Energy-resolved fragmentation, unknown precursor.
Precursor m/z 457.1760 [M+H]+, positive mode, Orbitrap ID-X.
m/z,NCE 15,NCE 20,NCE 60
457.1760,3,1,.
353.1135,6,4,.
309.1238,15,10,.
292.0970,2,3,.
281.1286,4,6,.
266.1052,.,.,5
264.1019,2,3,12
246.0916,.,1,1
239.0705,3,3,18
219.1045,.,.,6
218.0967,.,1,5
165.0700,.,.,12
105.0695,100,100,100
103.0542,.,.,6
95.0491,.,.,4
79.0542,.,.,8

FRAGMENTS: 309.1238 C18H17N2O3+, 264.1019 C17H14NO2+, 165.0700 C13H9+, 105.0695 C8H9+
FORMULA: C27H24N2O5
CLASS: Benzene and substituted derivatives / Biphenyls and derivatives
SMILES: Cc1noc(-c2ccc(-c3ccc(CC(=O)O)cc3)cc2)c1NC(=O)OC(C)c1ccccc1
